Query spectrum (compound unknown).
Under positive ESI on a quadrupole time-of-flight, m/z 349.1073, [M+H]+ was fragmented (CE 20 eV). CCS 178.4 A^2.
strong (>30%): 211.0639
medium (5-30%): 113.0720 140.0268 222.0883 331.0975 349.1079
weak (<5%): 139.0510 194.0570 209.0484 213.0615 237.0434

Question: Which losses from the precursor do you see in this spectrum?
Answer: H2O (water) to 331.0975
Question: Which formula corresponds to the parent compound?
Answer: C16H17ClN4O3
Question: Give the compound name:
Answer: 1-[1-(3-chlorophenyl)-2-oxopyrrolidin-3-yl]-3-[(5-methyl-1,2-oxazol-3-yl)methyl]urea
Question: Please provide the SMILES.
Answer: Cc1cc(CNC(=O)NC2CCN(c3cccc(Cl)c3)C2=O)no1
